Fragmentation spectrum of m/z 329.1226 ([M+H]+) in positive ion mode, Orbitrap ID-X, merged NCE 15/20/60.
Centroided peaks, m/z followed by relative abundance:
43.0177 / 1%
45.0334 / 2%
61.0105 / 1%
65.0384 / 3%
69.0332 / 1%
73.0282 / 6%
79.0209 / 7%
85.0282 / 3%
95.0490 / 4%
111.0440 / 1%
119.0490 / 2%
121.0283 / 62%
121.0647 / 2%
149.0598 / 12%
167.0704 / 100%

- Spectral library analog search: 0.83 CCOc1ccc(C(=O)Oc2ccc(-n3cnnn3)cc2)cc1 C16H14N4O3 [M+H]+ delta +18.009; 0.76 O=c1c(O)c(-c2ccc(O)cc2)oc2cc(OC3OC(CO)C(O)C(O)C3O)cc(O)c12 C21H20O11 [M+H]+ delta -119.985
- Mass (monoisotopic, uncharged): 328.1158
- Neutral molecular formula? C15H20O8
- Assigned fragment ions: 167.0704 C9H11O3+, 149.0598 C9H9O2+, 121.0283 C7H5O2+, 95.0490 C6H7O+, 73.0282 C3H5O2+
- In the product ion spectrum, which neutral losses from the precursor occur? C6H10O5 (an anhydrohexose) to 167.0704; C6H12O6 (a hexose) to 149.0598
- What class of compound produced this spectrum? Fatty acyl glycosides
- What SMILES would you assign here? OC1C(CO)OC(OCCC(=O)c2ccc(O)cc2)C(O)C1O
- Source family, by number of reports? Pinaceae
